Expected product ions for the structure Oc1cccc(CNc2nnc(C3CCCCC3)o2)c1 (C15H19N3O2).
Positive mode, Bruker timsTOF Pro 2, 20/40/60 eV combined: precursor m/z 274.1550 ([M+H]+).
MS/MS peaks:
77.039 | 28.7 = C6H5+
79.055 | 8.0 = C6H7+
107.050 | 100.0 = C7H7O+
274.155 | 58.1 = C15H20N3O2+
CCS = 169.5
